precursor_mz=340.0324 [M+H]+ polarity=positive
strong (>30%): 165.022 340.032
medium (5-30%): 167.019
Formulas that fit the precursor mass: C14H11ClFN3O2S (+2.0 ppm), C13H16Cl2FNO2S (-3.4 ppm), C16H10N3O2PS (+5.9 ppm); 105 CHNOPSFCl formulas within 10 ppm. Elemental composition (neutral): C14H11ClFN3O2S. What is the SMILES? Clc1ccc2nc(CNS(=O)(=O)c3ccc(F)cc3)cn2c1. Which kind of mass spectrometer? Bruker timsTOF Pro 2. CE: 20 eV. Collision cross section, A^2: 174.6.
